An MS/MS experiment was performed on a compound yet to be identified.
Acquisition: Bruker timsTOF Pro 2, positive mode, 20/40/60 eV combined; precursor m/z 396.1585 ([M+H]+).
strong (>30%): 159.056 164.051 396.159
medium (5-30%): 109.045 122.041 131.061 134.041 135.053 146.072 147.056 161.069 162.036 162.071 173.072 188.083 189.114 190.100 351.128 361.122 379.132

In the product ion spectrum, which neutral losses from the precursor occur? H3N (ammonia) to 379.132
Empirical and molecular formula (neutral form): C19H18FN7O2
Structural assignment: NC(=O)c1cccnc1N1CCN(C(=O)c2cn(-c3ccc(F)cc3)nn2)CC1
